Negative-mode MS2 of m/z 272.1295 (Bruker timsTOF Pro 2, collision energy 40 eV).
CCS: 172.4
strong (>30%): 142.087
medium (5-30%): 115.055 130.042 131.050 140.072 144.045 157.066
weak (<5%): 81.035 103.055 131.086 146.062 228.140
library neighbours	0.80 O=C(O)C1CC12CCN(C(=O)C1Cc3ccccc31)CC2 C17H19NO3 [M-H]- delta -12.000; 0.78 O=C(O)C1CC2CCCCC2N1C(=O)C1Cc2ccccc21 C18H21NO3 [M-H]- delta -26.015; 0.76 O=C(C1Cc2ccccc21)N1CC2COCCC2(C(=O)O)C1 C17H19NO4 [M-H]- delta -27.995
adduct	[M-H]-
candidate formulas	C7H21FN5O3P (+0.6 ppm), C16H19NO3 (+1.0 ppm), C9H19N7OS (-1.5 ppm), C13H20FNO4 (-3.1 ppm); 14 CHNOPSFCl formulas within 10 ppm
formula	C16H19NO3
fragments	157.066 C11H9O-; 146.062 C9H8NO-; 144.045 C9H6NO-; 142.087 C7H12NO2-; 140.072 C7H10NO2-; 131.050 C9H7O-; 130.042 C9H6O-; 115.055 C9H7-
name	rac-(2R,4R)-1-{bicyclo[4.2.0]octa-1,3,5-triene-7-carbonyl}-2-methylpiperidine-4-carboxylic acid
smiles	CC1CC(C(=O)O)CCN1C(=O)C1Cc2ccccc21
